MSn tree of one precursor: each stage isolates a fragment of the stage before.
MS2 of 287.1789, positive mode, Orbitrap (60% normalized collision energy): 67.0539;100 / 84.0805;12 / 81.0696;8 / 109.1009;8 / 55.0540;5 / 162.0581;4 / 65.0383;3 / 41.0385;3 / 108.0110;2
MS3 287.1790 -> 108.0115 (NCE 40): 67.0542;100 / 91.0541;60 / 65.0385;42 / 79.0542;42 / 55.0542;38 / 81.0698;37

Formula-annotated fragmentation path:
C14H27N2O2S+ -(C12H21N)-> C2H6NO2S+
{"adduct": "[M+H]+", "formula": "C14H26N2O2S", "smiles": "CS(=O)(=O)N1CCCC(NC2CCC23CCCC3)C1"}
